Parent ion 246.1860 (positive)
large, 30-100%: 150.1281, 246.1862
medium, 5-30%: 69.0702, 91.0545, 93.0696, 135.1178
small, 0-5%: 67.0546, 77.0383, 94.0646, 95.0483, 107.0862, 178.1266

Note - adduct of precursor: [M+H-H2O]+. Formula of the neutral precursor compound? C16H25NO2. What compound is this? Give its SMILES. O=C(N1CC2CC3CC(C2)CC1C3)C1(O)CCCC1. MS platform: Bruker timsTOF Pro 2. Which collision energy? 40 eV. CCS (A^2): 155.7.
